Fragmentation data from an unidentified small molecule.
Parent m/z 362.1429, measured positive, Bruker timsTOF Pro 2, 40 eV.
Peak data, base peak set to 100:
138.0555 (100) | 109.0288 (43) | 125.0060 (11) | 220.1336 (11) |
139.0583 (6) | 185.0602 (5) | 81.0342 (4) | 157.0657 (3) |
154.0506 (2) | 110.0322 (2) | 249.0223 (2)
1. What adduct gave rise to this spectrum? [M+H]+
2. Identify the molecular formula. C19H23NO4S
3. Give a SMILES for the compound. CN(C(=O)c1occc1CS(=O)(=O)c1ccccc1)C1CCCCC1
